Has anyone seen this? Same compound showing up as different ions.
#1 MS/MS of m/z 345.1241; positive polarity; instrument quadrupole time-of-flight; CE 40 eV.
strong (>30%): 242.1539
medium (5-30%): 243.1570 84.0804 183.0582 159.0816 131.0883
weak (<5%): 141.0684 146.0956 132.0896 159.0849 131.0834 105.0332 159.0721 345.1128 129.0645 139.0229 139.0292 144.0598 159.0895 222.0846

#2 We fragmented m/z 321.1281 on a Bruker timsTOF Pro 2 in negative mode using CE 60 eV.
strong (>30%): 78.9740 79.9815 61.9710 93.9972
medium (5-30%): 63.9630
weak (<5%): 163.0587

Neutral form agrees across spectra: 322.1349 from 345.1241 as [M+Na]+, 322.1354 from 321.1281 as [M-H]-.
{"formula": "C16H22N2O3S", "fragments": "from the [M+Na]+ precursor, 242.1539 C16H20NO+, 183.0582 C8H11N2OS+, 146.0956 C10H12N+, 105.0332 C7H5O+, 84.0804 C5H10N+", "smiles": "Cc1ccccc1C1CC1C(=O)N1CCCC1CS(N)(=O)=O", "name": "{1-[2-(2-methylphenyl)cyclopropanecarbonyl]pyrrolidin-2-yl}methanesulfonamide"}
